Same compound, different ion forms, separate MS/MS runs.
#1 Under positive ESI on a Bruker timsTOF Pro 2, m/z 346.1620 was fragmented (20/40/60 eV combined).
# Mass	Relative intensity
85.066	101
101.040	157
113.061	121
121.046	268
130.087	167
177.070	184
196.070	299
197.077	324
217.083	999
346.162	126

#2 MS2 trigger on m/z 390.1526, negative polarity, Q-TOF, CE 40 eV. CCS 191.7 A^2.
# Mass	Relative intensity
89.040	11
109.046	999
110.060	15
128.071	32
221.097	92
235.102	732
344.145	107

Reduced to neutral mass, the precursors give 345.1547 from 346.1620 as [M+H]+; 345.1544 from 390.1526 as [M+HCOO]-.
FORMULA	C20H21F2NO2
FRAGMENTS	from the [M+H]+ precursor, 217.083 C14H11F2+, 177.070 C11H10FO+, 130.087 C6H12NO2+, 113.061 C6H9O2+, 85.066 C5H9O+
SMILES	O=C(NC(Cc1cccc(F)c1)c1cccc(F)c1)C1CCOCC1
NAME	N-[1,2-bis(3-fluorophenyl)ethyl]oxane-4-carboxamide
